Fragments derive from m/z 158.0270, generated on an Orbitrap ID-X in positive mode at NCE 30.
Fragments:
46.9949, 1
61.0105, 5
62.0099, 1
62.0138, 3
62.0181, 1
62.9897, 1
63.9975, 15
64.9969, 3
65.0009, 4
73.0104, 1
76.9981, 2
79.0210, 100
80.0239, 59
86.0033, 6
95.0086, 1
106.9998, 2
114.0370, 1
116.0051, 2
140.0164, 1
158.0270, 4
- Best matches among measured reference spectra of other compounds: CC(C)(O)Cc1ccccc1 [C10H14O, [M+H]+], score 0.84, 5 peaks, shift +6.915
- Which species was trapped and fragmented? [M+H]+
- What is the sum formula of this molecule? C6H7NO2S
